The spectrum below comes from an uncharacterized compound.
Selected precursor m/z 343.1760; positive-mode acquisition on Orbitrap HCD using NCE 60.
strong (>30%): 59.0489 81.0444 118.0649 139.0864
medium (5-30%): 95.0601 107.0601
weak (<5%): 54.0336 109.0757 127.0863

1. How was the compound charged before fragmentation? [M+H]+
2. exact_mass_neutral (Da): 342.1692
3. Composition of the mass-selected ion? C18H23N4O3+
4. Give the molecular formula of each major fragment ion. 139.0864 C7H11N2O+; 118.0649 C8H8N+; 109.0757 C6H9N2+; 107.0601 C6H7N2+; 95.0601 C5H7N2+; 81.0444 C4H5N2+; 59.0489 C3H7O+; 54.0336 C3H4N+
5. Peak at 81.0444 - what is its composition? C4H5N2+
6. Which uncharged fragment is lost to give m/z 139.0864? C11H12N2O2
7. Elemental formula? C18H22N4O3
8. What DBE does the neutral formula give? 10
9. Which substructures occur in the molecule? amide; methoxy; benzene ring; pyrazole
10. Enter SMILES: CC(=O)N1c2ccccc2CC1C(=O)NCc1cnn(CCOC)c1
